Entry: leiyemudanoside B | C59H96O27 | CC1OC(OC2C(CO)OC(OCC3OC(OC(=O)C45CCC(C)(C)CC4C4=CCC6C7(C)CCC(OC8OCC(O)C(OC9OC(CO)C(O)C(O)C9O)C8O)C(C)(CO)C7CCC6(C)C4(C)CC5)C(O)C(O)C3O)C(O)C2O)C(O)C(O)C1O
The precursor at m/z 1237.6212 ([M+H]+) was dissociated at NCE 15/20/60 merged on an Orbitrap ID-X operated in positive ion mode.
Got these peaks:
(85.0281 : 46) C4H5O2+ | (119.0853 : 26) | (129.0544 : 62) C6H9O3+ | (145.0494 : 25) C6H9O4+ | (147.0650 : 26) C6H11O4+ | (273.0967 : 38) C12H17O7+ | (279.1080 : 93) C11H19O8+ | (295.1029 : 39) C11H19O9+ | (309.1183 : 100) C12H21O9+ | (325.1141 : 26) C12H21O10+ | (437.3417 : 81) | (455.3522 : 96)
